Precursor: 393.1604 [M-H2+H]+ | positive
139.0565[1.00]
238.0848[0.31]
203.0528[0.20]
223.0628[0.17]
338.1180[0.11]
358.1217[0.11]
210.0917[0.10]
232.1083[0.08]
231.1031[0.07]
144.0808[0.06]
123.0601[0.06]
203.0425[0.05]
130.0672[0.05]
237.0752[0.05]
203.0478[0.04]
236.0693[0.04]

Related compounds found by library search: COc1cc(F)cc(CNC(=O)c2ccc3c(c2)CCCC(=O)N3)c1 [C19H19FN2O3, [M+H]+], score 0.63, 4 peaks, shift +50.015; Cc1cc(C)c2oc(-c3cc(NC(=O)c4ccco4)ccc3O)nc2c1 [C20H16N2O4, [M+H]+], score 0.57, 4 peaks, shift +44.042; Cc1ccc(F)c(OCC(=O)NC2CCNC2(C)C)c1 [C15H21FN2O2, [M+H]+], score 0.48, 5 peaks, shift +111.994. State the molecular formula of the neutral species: C23H23FN2O3. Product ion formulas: 238.0848 C15H12NO2+; 223.0628 C14H9NO2+; 139.0565 C8H8FO+. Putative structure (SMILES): CC1Cc2ccccc2N1Cc1ccoc1C(=O)NCc1ccc(F)c(CO)c1. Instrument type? Bruker timsTOF Pro 2. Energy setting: 40 eV. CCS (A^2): 180.7.
